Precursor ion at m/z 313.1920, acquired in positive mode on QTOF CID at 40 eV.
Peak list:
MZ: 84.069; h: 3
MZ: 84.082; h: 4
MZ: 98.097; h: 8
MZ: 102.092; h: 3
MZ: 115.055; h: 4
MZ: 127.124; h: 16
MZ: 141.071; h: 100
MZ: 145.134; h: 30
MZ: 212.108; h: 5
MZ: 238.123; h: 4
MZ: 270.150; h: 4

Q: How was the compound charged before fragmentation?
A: [M+H]+
Q: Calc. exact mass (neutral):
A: 312.1838
Q: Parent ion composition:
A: C19H25N2O2+
Q: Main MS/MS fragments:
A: 145.134 C7H17N2O+; 141.071 C11H9+; 127.124 C7H15N2+
Q: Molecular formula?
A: C19H24N2O2
Q: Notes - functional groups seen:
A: amide; alcohol; tertiary amine; benzene ring; piperazine
Q: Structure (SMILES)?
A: CC(O)CN1CCN(C(=O)Cc2ccc3ccccc3c2)CC1
